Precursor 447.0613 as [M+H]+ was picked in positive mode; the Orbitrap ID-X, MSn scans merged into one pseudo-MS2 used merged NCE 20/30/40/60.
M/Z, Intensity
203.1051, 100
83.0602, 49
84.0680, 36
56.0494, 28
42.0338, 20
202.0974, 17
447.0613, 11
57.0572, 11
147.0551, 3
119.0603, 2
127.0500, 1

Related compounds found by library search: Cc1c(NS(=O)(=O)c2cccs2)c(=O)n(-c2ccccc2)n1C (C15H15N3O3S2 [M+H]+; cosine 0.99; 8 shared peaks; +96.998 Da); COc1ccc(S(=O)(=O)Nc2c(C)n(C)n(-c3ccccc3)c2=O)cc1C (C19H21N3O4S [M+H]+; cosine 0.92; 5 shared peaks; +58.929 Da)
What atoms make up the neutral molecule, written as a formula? C19H18N4O3S3
How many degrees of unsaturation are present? 13
Give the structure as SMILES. CSc1nc2ccc(S(=O)(=O)Nc3c(C)n(C)n(-c4ccccc4)c3=O)cc2s1
